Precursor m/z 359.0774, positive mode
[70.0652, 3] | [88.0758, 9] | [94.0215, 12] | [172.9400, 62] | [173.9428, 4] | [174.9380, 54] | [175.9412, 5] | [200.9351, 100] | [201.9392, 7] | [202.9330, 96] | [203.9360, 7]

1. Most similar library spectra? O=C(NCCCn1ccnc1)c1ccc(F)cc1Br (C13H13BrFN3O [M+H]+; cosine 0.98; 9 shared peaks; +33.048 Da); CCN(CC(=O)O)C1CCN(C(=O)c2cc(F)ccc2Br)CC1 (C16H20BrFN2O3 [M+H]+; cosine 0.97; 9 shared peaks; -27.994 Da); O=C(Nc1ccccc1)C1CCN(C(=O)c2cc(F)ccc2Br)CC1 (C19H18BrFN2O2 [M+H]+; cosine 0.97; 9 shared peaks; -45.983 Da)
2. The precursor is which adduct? [M+H]+
3. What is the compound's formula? C15H20BrFN2O2
4. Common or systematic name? 2-bromo-4-fluoro-N-[2-methyl-2-(morpholin-4-yl)propyl]benzamide
5. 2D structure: Fc1ccc(C(=O)NCC(C)(C)N2CCOCC2)c(Br)c1
6. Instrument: Bruker timsTOF Pro 2
7. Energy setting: 60 eV
8. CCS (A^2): 170.0
